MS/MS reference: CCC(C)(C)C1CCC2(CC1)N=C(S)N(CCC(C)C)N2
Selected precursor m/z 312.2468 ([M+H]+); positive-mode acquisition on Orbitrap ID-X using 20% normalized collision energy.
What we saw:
Minor [<5%]: [89.017 [C2H5N2S+] 147.095 [C6H15N2S+] 200.147 [C11H22NS+]]
Intermediate [5-30%]: [77.017 96.081 [C6H10N+] 145.079 [C6H13N2S+] 166.159 [C11H20N+] 168.175 [C11H22N+]]
Dominant [>30%]: [71.085 [C5H11+] 312.247 [C17H34N3S+]]
